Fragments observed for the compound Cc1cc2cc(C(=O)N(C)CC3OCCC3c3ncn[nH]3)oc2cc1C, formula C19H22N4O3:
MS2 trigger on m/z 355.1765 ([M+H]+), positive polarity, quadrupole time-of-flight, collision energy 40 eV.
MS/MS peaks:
204.103 <5> C12H14NO2+
173.060 <100> C11H9O2+
152.083 <27> C7H10N3O+
150.067 <8> C7H8N3O+
124.088 <7> C6H10N3+
122.072 <17> C6H8N3+
117.071 <8> C9H9+
110.072 <6> C5H8N3+
